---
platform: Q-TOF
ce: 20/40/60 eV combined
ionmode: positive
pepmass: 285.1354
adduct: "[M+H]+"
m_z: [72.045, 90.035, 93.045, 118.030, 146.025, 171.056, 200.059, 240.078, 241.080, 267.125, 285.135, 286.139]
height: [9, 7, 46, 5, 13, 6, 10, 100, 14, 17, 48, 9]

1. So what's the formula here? C15H16N4O2
2. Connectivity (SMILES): Cc1nccc(C(=O)Nc2cccc(C(=O)N(C)C)c2)n1
3. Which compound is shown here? N-[3-(dimethylcarbamoyl)phenyl]-2-methylpyrimidine-4-carboxamide
